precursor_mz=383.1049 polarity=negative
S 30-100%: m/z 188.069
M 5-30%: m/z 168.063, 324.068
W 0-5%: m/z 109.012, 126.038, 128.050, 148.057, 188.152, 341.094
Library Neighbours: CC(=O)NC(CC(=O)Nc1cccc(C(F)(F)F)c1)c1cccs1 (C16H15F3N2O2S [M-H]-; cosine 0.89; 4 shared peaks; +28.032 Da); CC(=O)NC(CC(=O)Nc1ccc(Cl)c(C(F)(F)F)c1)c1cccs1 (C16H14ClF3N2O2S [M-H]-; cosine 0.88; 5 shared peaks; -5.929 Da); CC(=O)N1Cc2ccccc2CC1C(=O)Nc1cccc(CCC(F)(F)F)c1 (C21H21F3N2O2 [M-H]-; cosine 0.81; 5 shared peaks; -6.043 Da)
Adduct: [M-H]-
Formula: C18H19F3N2O2S
Fragments: 324.068 C16H13F3NOS-; 188.069 C9H9F3N-; 168.063 C9H8F2N-
Name: 3-acetamido-3-(thiophen-2-yl)-N-[3-(3,3,3-trifluoropropyl)phenyl]propanamide
Smiles: CC(=O)NC(CC(=O)Nc1cccc(CCC(F)(F)F)c1)c1cccs1
Instrument: Bruker timsTOF Pro 2
Collision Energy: 40 eV
Ccs: 191.9
